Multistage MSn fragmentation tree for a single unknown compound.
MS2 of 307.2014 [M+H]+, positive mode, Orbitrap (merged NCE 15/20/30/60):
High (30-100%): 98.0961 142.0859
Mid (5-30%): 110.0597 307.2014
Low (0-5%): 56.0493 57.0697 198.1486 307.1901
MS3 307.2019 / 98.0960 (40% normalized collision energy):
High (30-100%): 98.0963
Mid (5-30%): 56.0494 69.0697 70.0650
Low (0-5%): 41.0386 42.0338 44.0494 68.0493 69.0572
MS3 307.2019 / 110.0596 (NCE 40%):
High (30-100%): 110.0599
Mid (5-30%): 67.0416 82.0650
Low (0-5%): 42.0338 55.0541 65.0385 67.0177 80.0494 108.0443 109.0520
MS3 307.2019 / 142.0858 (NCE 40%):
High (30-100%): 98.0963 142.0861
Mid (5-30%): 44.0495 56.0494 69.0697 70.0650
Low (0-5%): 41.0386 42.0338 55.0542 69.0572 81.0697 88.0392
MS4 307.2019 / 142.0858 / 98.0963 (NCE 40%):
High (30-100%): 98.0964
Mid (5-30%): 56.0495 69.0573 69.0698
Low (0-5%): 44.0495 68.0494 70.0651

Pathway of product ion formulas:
C17H27N2O3+, minus C11H15NO3 gives C6H12N+
C17H27N2O3+, minus C11H19NO2 gives C6H8NO+
C17H27N2O3+, minus C10H15NO gives C7H12NO2+, minus CO2 gives C6H12N+
Formula: C17H26N2O3
Smiles: Cc1cnccc1OCC1CCN(C(=O)OC(C)(C)C)CC1
